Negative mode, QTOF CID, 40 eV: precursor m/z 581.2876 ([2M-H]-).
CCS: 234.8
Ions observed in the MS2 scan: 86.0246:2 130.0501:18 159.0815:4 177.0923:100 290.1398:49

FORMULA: C16H21NO4
PRECURSOR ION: C32H41N2O8-
FRAGMENTS: 290.1398 C16H20NO4-, 159.0815 C11H11O-, 130.0501 C5H8NO3-
GROUPS: carboxylic acid; amide; benzene ring; morpholine
SMILES: Cc1ccc(CCC(=O)N2CCOCC2C(=O)O)c(C)c1
